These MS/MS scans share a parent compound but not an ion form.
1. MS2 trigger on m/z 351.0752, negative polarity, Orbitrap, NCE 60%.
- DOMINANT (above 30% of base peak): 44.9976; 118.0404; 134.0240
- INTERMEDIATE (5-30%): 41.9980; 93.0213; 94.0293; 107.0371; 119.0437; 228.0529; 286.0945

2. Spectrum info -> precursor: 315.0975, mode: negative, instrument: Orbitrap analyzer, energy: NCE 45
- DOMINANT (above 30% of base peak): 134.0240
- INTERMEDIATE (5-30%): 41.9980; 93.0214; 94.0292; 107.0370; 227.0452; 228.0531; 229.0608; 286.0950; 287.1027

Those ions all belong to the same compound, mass 316.1058 from 351.0752 as [M+Cl]-; 316.1048 from 315.0975 as [M-H]-.
Q: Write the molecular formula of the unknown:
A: C16H16N2O5
Q: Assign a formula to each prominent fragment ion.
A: from the [M+Cl]- precursor, 286.0945 C15H14N2O4-, 94.0293 C5H4NO-, 44.9976 CHO2-, 41.9980 CNO-
Q: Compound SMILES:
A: COCCOc1cc(C(=O)Nc2ccc3c(c2)OCO3)ccn1
